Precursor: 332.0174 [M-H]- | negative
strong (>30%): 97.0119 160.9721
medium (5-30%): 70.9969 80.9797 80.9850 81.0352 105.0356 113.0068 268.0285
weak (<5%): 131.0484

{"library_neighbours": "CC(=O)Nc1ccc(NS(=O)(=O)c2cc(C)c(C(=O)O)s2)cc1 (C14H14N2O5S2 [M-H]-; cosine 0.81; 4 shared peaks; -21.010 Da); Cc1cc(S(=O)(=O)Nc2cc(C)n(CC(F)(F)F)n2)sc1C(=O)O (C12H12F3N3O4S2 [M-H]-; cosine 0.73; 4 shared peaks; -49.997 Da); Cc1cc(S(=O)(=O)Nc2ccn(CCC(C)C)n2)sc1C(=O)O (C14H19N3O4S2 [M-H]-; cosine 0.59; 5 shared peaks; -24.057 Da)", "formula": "C11H12FN3O4S2", "groups": "carboxylic acid, sulfonamide, thiophene, pyrazole", "smiles": "Cc1cc(S(=O)(=O)Nc2cnn(CCF)c2)sc1C(=O)O", "instrument": "Bruker timsTOF Pro 2", "collision_energy": "40 eV", "ccs": "164.7"}
